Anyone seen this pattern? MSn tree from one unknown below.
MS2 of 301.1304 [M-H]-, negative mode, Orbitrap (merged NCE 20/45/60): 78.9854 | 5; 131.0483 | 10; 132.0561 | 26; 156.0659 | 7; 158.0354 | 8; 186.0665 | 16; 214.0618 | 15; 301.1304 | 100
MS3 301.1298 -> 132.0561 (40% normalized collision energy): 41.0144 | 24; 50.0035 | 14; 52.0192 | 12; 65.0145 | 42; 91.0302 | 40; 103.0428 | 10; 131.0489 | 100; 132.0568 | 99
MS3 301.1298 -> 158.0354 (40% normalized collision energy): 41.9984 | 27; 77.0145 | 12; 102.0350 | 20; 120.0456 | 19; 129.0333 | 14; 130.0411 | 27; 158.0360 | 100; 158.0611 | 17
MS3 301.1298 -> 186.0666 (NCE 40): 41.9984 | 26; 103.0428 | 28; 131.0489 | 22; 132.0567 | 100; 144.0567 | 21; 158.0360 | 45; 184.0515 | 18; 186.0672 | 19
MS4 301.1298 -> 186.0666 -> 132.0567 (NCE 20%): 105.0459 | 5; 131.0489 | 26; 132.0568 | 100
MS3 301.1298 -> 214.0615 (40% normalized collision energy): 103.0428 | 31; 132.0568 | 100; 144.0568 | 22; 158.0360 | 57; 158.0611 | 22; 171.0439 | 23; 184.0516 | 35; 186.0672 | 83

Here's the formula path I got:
C15H17N4O3- -(C8H11NO3)-> C7H6N3-
C15H17N4O3- -(C7H13NO2)-> C8H4N3O-
C15H17N4O3- -(C5H9NO2)-> C10H8N3O- -(C3H2O)-> C7H6N3-
C15H17N4O3- -(C4H9NO)-> C11H8N3O2-
Formula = C15H18N4O3
Smiles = COCCN1CC(C(=O)Nc2ccc3[nH]ncc3c2)CC1=O
